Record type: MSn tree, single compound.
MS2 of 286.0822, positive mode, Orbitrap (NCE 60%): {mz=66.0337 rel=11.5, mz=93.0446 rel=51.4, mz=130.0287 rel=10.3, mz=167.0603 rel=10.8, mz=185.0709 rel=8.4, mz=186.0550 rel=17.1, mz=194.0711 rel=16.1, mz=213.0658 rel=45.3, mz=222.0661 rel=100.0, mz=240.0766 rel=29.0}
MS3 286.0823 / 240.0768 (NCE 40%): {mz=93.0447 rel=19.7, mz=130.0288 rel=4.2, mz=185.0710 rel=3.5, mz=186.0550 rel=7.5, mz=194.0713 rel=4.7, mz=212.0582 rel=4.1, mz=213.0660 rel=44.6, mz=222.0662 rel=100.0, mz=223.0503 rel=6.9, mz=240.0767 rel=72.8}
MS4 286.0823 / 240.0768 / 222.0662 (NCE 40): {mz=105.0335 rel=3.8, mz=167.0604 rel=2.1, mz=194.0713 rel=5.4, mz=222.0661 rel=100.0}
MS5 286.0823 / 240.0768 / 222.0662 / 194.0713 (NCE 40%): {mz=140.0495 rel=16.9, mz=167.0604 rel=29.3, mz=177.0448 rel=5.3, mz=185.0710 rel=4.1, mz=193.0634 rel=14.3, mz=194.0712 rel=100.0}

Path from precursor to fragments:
C14H12N3O4+, minus CH2O2 gives C13H10N3O2+, minus H2O gives C13H8N3O+, minus CO gives C12H8N3+
Adduct	[M+H]+
Formula	C14H11N3O4
Smiles	c1ncc(CC(C(=O)O)N2C(=O)c3ccccc3C2=O)[nH]1
Name	phathalic-anhydride L-histidine
